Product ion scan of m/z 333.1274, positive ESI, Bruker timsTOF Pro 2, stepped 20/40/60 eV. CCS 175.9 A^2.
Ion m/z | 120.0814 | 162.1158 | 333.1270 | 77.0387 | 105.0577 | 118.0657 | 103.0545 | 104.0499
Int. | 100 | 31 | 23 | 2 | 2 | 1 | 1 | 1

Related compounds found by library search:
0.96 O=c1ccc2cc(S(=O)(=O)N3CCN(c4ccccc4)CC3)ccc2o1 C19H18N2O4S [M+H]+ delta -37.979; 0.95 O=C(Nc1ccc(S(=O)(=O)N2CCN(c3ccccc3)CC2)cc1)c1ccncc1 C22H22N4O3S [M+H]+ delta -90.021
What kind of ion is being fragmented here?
[M+H]+
Give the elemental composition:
C17H20N2O3S
What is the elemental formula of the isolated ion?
C17H21N2O3S+
List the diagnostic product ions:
77.0387 = phenyl
Propose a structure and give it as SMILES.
c1cc(OC)cc(S(=O)(=O)N2CCN(c3ccccc3)CC2)c1
